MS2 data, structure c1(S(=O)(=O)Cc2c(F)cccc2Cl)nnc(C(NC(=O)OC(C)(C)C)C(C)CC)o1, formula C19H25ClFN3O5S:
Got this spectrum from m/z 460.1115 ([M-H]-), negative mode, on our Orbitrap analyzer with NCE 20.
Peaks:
ions <- data.frame(mz = c(254.1490, 180.0763, 109.0761, 41.9979),
  intensity = c(1.00, 0.21, 0.04, 0.22))
